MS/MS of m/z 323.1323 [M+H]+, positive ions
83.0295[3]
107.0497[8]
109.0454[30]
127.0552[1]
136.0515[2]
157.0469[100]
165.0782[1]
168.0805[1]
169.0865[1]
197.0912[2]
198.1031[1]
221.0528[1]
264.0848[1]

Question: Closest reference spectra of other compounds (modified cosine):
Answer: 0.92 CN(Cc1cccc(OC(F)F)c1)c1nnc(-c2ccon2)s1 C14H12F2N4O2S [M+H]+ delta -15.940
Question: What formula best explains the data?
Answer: C15H16F2N4O2
Question: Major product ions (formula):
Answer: 157.0469 C8H7F2O+, 107.0497 C7H7O+
Question: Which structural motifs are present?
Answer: amide, benzene ring
Question: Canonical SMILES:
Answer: CNC(=O)c1ccc(N(C)Cc2cccc(OC(F)F)c2)nn1
Question: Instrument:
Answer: Bruker timsTOF Pro 2
Question: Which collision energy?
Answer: 40 eV
Question: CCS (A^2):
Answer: 172.3
